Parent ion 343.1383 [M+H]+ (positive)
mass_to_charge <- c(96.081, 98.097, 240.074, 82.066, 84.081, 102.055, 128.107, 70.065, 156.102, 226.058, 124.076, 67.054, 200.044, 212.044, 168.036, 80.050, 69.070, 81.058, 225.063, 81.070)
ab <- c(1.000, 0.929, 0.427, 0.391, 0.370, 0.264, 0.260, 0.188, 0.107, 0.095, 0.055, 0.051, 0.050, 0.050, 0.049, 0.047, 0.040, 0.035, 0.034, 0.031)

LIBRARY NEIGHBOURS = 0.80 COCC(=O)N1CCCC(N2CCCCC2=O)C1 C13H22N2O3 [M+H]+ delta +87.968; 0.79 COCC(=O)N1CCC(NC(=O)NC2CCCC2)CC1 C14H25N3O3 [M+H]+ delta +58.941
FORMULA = C15H17F3N4O2
FRAGMENTS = 240.074 C11H9F3N3+; 128.107 C7H14NO+; 102.055 C4H8NO2+; 98.097 C6H12N+; 96.081 C6H10N+; 84.081 C5H10N+; 82.066 C5H8N+; 70.065 C4H8N+
DIAGNOSTIC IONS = 84.081 = tetrahydropyridinium (piperidine type)
GROUPS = amide; methoxy; nitrile; pyridine; piperidine; trifluoromethyl
SMILES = COCC(=O)N1CCC(Nc2nc(C(F)(F)F)ccc2C#N)CC1
INSTRUMENT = Bruker timsTOF Pro 2
COLLISION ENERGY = 40 eV
CCS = 177.5
